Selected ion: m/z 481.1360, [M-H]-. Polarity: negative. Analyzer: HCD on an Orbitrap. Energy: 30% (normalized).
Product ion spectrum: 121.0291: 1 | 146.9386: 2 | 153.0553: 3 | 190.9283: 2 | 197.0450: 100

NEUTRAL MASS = 482.1424
PRECURSOR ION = C22H25O12-
FRAGMENTS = 197.0450 C9H9O5-
FORMULA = C22H26O12
RDBE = 10
CLASS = Hydrolyzable tannins
GROUPS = ester; phenol; alcohol; methoxy; glycoside; benzene ring
SMILES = COc1cc(C(=O)OCc2ccc(OC3OC(CO)C(O)C(O)C3O)c(O)c2)cc(OC)c1O
